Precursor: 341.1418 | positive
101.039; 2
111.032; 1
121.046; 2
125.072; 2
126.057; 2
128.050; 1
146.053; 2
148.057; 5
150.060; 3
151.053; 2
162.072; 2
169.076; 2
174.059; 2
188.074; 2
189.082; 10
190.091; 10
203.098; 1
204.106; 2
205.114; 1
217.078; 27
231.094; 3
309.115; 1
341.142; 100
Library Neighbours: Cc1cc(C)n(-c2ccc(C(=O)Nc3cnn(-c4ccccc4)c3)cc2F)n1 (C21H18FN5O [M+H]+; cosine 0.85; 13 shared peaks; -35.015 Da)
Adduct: [M+H]+
Candidate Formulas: C18H17FN4O2 (+2.9 ppm), C10H21FN6O4S (+4.8 ppm), C17H21FO6 (+6.8 ppm); 59 CHNOPSFCl formulas within 10 ppm
Formula: C18H17FN4O2
Precursor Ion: C18H18FN4O2+
Groups: amide; methoxy; benzene ring; pyridine; pyrazole; aryl fluoride
Name: 4-(3,5-dimethyl-1H-pyrazol-1-yl)-3-fluoro-N-(4-methoxypyridin-3-yl)benzamide
Smiles: COc1ccncc1NC(=O)c1ccc(-n2nc(C)cc2C)c(F)c1
Instrument: Bruker timsTOF Pro 2
Collision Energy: 20/40/60 eV combined
Ccs: 192.0
